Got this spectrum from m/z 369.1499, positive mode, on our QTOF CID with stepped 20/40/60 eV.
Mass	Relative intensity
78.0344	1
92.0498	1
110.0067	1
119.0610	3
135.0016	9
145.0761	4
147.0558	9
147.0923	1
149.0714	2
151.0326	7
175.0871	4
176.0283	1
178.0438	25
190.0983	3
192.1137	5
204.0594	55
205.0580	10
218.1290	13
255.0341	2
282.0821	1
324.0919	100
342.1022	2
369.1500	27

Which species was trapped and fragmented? [M+H]+
Formula: C18H20N6OS
PRECURSOR_FORMULA: C18H21N6OS+
For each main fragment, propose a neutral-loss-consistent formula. 324.0919 C16H14N5OS+, 218.1290 C12H16N3O+, 204.0594 C10H10N3S+, 192.1137 C10H14N3O+, 178.0438 C8H8N3S+, 175.0871 C10H11N2O+, 147.0558 C8H7N2O+, 135.0016 C6H3N2S+
Structure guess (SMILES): CCNC(=O)c1ccc(N2CCN(c3ncnc4sccc34)CC2)nc1
